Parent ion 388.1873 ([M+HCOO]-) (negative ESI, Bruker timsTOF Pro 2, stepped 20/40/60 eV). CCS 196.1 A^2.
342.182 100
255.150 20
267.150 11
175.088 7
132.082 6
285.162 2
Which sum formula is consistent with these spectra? C19H25N3O3. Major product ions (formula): 342.182 C19H24N3O3-; 267.150 C17H19N2O-; 255.150 C16H19N2O-; 175.088 C10H11N2O-; 132.082 C9H10N-. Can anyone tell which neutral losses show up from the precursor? CH2O2 (formic acid from the adduct) to 342.182. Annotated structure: CNC(=O)C12CCOCC1CN(C(=O)c1ccc(C3CC3)nc1C)C2. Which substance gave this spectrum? (3aR,7aR)-2-(6-cyclopropyl-2-methylpyridine-3-carbonyl)-N-methyl-octahydropyrano[3,4-c]pyrrole-7a-carboxamide.
